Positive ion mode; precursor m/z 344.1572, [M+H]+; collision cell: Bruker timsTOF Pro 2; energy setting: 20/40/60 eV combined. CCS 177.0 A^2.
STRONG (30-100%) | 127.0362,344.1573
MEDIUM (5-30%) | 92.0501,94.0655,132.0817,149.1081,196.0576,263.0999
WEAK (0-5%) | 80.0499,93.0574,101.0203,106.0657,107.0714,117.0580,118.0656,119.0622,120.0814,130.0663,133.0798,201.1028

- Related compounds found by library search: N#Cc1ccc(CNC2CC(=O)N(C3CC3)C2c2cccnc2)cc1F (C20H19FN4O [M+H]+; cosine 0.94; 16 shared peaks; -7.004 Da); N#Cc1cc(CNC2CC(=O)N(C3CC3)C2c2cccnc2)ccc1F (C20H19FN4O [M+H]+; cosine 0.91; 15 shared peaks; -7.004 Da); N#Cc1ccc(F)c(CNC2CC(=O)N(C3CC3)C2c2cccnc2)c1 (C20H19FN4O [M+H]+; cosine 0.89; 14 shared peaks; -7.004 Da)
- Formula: C19H19F2N3O
- SMILES: N(Cc1cccc(F)c1F)C1CC(=O)N(C2CC2)C1c1cccnc1
